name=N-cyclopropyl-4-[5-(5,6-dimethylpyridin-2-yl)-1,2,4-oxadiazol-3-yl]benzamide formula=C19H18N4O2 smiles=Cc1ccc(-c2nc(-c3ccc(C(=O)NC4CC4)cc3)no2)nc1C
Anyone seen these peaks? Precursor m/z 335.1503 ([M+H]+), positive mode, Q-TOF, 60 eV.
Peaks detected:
+++, >30%	77.039 [C6H5+], 79.055 [C6H7+], 106.066 [C7H8N+]
